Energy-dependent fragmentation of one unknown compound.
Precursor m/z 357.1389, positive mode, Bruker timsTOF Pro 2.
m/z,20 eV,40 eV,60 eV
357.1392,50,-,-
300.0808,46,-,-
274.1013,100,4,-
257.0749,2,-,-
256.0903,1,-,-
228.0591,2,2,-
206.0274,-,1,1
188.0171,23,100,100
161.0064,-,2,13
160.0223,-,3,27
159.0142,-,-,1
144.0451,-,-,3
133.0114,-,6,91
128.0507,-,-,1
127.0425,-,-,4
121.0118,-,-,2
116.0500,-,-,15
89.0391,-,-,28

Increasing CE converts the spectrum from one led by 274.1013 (C14H16N3OS+) to one led by 188.0171 (C10H6NOS+).
- The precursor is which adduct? [M+H]+
- Note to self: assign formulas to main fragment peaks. 300.0808 C15H14N3O2S+, 274.1013 C14H16N3OS+, 188.0171 C10H6NOS+, 160.0223 C9H6NS+
- State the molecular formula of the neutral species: C18H20N4O2S
- Deduced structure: C1(NC(=O)NC2CC2)CCN(C(=O)c2ncsc2-c2ccccc2)C1
